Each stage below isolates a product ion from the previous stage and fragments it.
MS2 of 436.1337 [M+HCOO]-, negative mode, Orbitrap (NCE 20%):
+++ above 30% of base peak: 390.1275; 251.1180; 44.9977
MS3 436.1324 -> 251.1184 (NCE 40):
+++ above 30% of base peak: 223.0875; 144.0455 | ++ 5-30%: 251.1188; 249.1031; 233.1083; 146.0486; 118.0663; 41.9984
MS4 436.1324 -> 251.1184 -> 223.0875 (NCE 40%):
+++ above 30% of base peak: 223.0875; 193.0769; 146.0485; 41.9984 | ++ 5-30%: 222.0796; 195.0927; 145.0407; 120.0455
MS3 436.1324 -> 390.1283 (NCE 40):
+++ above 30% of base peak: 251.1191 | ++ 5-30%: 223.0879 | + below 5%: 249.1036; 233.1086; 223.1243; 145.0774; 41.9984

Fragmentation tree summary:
C23H22N3O4S- -(C7H7NO3S)-> C16H15N2O- -(C2H4)-> C14H11N2O-
C23H22N3O4S- -(CH2O2)-> C22H20N3O2S-
FORMULA: C22H21N3O2S
SMILES: O=C(NCc1cccs1)Nc1ccc2c(c1)N(C(=O)c1ccccc1)CCC2
